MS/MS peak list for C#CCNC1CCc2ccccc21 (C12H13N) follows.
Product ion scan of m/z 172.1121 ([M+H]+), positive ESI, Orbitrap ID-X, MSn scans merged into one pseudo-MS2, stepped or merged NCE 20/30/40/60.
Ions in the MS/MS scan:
# INTENSE [over 30%]
117.0697 [C9H9+] / 115.0542 [C9H7+] / 91.0541 [C7H7+]
# MODERATE [5 to 30%]
89.0385 [C7H5+] / 65.0385 [C5H5+] / 63.0228 [C5H3+] / 56.0494 [C3H6N+]
